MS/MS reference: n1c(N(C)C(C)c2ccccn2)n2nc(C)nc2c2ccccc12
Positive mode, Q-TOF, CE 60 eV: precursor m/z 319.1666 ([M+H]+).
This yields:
106.0660:999[C7H8N+] 78.0353:538[C5H4N+] 131.0614:265 118.0539:150[C7H6N2+] 214.1098:84[C11H12N5+] 77.0400:83[C6H5+] 104.0505:58[C7H6N+] 173.0835:55 144.0563:50 199.0871:48[C10H9N5+] 145.0637:47 117.0456:45[C7H5N2+] 146.0725:42 129.0457:34 183.0677:30[C10H7N4+] 90.0349:23[C6H4N+] 79.0554:23 185.0830:21[C10H9N4+]
